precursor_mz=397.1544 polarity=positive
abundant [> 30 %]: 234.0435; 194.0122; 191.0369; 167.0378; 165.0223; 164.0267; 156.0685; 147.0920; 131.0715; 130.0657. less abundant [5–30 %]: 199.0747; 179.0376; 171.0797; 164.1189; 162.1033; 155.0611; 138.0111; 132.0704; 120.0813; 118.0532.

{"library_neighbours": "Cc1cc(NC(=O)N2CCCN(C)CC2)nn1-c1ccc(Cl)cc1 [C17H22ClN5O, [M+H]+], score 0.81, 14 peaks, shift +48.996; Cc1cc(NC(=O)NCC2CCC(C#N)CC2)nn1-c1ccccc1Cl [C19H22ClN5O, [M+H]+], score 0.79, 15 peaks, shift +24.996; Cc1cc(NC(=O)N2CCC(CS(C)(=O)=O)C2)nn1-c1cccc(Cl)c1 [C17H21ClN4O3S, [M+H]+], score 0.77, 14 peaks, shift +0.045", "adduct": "[M+H]+", "formula": "C20H21ClN6O", "name": "N-[1-(4-chlorophenyl)-5-methyl-1H-pyrazol-3-yl]-4-(pyrimidin-4-yl)piperidine-1-carboxamide", "smiles": "Cc1cc(NC(=O)N2CCC(c3ccncn3)CC2)nn1-c1ccc(Cl)cc1", "instrument": "Bruker timsTOF Pro 2", "collision_energy": "60 eV", "ccs": "204.8"}
